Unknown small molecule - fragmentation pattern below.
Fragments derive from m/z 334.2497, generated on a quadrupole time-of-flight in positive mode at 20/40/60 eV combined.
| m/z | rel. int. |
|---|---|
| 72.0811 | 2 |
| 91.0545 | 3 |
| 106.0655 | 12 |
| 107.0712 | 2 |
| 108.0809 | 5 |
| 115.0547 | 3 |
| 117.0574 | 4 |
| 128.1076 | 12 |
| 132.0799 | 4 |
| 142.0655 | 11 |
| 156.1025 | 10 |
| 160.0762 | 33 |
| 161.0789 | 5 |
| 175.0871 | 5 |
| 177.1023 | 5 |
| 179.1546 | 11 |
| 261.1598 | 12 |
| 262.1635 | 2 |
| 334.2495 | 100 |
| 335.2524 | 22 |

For [M+H]+ the neutral molecule weighs 334.2497 - 1.0073 = 333.2424.
Within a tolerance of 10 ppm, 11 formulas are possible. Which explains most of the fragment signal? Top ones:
C12H31N9S +0.3 ppm, 25%
C19H31N3O2 +2.4 ppm, 72%
C14H32ClN7 +5.0 ppm, 32%
C12H28FN9O +7.0 ppm, 28%
Unlike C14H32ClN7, C19H31N3O2 can explain m/z 156.1025, namely as C8H14NO2+.
Formula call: C19H31N3O2 | +2.4 ppm | RDBE 6
Here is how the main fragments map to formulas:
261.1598 C15H21N2O2+, loss of diethylamine (C4H11N)
179.1546 C11H19N2+, loss of C8H13NO2
160.0762 C10H10NO+, loss of C9H22N2O
156.1025 C8H14NO2+, loss of C11H18N2
142.0655 C10H8N+, loss of C9H24N2O2
128.1076 C7H14NO+, loss of C12H18N2O
106.0655 C7H8N+, loss of C12H24N2O2
Annotation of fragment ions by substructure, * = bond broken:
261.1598 *Cc1cccc(NC(=O)C(C)NC(=O)C(C)(C)C)c1
179.1546 *Nc1cccc(CN(CC)CC)c1
160.0762 *Cc1cccc(NC(=O)C(*)C)c1
156.1025 *C(=O)C(C)NC(=O)C(C)(C)C
Everything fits N-[1-({3-[(diethylamino)methyl]phenyl}carbamoyl)ethyl]-2,2-dimethylpropanamide, C19H31N3O2, SMILES CCN(CC)Cc1cccc(NC(=O)C(C)NC(=O)C(C)(C)C)c1.
